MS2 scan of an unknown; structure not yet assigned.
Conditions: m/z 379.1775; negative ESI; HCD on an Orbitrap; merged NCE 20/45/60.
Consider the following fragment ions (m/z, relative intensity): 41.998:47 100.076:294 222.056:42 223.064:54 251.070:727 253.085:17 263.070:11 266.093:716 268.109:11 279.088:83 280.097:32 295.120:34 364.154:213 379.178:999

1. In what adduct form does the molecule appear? [M-H]-
2. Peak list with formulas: 364.154 C20H20N4O3-; 279.088 C15H11N4O2-; 266.093 C15H12N3O2-; 100.076 C5H10NO-; 41.998 CNO-
3. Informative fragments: 41.998 = cyanate
4. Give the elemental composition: C21H24N4O3
5. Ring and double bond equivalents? 12
6. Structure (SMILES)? COc1ccc(-c2cc3nc4c(c(=O)n3[nH]2)CN(C(=O)CC(C)C)CC4)cc1
